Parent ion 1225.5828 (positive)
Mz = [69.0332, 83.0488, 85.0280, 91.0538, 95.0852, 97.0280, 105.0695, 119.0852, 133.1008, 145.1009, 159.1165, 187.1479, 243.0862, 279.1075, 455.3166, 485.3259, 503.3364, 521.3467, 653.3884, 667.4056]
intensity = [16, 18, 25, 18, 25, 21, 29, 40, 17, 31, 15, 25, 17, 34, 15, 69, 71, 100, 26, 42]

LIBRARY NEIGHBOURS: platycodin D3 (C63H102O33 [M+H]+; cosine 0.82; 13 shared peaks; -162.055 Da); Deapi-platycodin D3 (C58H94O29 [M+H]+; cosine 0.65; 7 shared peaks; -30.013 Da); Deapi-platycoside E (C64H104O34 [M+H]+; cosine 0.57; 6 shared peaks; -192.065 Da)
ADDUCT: [M+H]+
FORMULA: C57H92O28
FRAGMENTS: 667.4056 C36H59O11+, 653.3884 C35H57O11+, 279.1075 C11H19O8+, 97.0280 C5H5O2+, 85.0280 C4H5O2+, 69.0332 C4H5O+
CLASS: Lipids and lipid-like molecules > Prenol lipids > Terpene glycosides
NP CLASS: Terpenoids; Triterpenoids; Oleanane triterpenoids
SMILES: CC1OC(OC2C(OC(=O)C34CCC(C)(C)CC3C3=CCC5C6(C)CC(O)C(OC7OC(CO)C(O)C(O)C7O)C(CO)(CO)C6CCC5(C)C3(C)CC4O)OCC(O)C2O)C(O)C(O)C1OC1OCC(O)C(OC2OCC(O)(CO)C2O)C1O
NAME: Platycodin D
MAIN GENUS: Platycodon
INSTRUMENT: Orbitrap ID-X, MSn scans merged into one pseudo-MS2
COLLISION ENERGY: NCE 15/20/40/60 merged
